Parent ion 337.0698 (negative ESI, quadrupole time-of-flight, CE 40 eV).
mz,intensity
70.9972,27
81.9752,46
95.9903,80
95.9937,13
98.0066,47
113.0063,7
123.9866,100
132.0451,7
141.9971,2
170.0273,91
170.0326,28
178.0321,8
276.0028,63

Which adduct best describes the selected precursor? [M-H]-. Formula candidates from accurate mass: C14H23ClO3S2 (-1.9 ppm), C9H20FO10P (-2.2 ppm), C15H18N2O3S2 (+3.5 ppm), C11H14F3N4O3P (+4.5 ppm), C15H11ClN8 (-7.2 ppm); 107 CHNOPSFCl formulas within 10 ppm. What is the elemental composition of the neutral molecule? C15H18N2O3S2. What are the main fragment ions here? 276.0028 C12H8N2O2S2-, 170.0273 C7H8NO2S-, 123.9866 C5H2NOS-, 98.0066 C4H4NS-, 95.9903 C4H2NS-. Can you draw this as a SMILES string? CCOC(=O)c1sc(C(C)NC(=O)c2cscc2C)nc1C.
